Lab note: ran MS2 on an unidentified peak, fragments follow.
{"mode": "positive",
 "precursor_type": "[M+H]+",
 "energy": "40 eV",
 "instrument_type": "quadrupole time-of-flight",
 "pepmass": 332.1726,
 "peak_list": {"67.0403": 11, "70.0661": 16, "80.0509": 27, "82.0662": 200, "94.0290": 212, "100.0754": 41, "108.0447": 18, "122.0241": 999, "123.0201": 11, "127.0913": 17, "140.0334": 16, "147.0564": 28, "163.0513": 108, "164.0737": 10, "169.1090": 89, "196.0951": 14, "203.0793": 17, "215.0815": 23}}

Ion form [M+H]+; neutral M computed as 332.1726 - 1.0073 = 331.1653.
Candidate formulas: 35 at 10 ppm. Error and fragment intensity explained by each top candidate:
C13H22FN5O4 -0.8 ppm, 99%
C14H26N3O4P -2.3 ppm, 97%
C16H21N5O3 +2.7 ppm, 99%
C11H22ClN9O +5.3 ppm, 98%
C10H22N9O2P +5.8 ppm, 98%
Fragment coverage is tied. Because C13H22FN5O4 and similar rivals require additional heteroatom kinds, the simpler C16H21N5O3 is chosen (+2.7 ppm; RDBE 9).
How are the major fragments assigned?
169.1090 C7H13N4O+, loss of C9H9NO2
163.0513 C8H7N2O2+, loss of C8H15N3O
122.0241 C6H4NO2+, loss of C10H18N4O
94.0290 C5H4NO+, loss of C11H18N4O2
82.0662 C5H8N+, loss of C11H14N4O3
Assign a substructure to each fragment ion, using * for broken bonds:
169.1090 *N1CCC(O)(Cn2ccnn2)C1
122.0241 *Oc1ncccc1C(*)=O
94.0290 *Oc1ncccc1*
Record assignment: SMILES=CC(C)Oc1ncccc1C(=O)N1CCC(O)(Cn2ccnn2)C1; formula=C16H21N5O3
